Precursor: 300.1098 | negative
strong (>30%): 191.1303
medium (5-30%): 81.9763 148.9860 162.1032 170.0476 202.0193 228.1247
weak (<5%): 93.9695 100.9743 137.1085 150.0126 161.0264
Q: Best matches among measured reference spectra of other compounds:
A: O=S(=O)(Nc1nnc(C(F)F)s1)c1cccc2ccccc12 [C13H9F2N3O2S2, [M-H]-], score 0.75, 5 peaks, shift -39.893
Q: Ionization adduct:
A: [M-H]-
Q: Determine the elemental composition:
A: C12H17F2N5S
Q: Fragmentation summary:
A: 202.0193 C8H4N5S-; 137.1085 C8H13N2-; 100.9743 C3FNS-
Q: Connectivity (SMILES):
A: Cn1cc(CNc2nnc(C(F)F)s2)c(C(C)(C)C)n1
Q: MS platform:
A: Bruker timsTOF Pro 2
Q: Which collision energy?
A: 40 eV
Q: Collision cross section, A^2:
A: 174.8
